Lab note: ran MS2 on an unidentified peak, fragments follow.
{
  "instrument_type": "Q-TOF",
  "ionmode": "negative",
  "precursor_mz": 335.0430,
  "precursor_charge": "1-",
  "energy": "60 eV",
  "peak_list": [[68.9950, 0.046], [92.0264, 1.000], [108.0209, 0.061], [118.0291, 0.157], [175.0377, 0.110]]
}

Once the [M-H]- adduct is accounted for, M = 335.0430 + 1.0073 = 336.0503 Da.
Accurate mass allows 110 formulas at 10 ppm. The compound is C11H11F3N4O3S (-0.4 ppm, 7 rings plus double bonds).
Which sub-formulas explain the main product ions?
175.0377 C8H6F3O-, loss of C3H4N4O2S
68.9950 CF3-, loss of C10H10N4O3S
Formula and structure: C11H11F3N4O3S; Cc1nn[nH]c1NS(=O)(=O)c1ccc(OCC(F)(F)F)cc1
